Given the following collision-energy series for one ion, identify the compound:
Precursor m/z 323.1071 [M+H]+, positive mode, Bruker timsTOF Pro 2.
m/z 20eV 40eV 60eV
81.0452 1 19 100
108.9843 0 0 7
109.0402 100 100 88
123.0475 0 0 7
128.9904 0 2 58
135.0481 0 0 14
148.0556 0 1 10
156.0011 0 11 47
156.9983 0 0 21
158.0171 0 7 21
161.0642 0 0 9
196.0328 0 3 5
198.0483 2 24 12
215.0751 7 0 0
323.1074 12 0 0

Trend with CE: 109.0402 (C5H5N2O+) dominant early, 81.0452 (C4H5N2+) dominant late.
fragments	198.0483 C10H10ClFN+, 158.0171 C7H6ClFN+, 156.0011 C7H4ClFN+, 135.0481 C8H6FN+, 128.9904 C6H3ClF+, 109.0402 C5H5N2O+, 81.0452 C4H5N2+
formula	C15H16ClFN4O
smiles	O=C(Cc1ncc[nH]1)NC1CCN(c2ccc(F)c(Cl)c2)C1
